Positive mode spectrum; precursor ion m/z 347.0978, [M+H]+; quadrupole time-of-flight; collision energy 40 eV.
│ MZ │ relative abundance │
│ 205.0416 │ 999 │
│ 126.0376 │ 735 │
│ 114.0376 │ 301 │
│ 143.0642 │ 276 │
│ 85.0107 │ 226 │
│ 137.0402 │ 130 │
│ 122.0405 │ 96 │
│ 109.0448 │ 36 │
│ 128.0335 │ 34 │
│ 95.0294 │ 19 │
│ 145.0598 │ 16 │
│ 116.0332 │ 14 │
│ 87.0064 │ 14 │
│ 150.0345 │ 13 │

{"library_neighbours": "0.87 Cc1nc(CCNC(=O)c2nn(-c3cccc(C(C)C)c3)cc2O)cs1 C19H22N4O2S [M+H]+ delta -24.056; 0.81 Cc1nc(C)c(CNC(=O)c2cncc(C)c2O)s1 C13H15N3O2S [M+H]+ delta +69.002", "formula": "C16H15FN4O2S", "precursor_ion": "C16H16FN4O2S+", "fragments": "205.0416 C10H6FN2O2+; 126.0376 C6H8NS+; 114.0376 C5H8NS+", "name": "1-(4-fluorophenyl)-4-hydroxy-N-[2-(2-methyl-1,3-thiazol-4-yl)ethyl]-1H-pyrazole-3-carboxamide", "smiles": "c1cc(F)ccc1-n1cc(O)c(C(=O)NCCc2csc(C)n2)n1"}
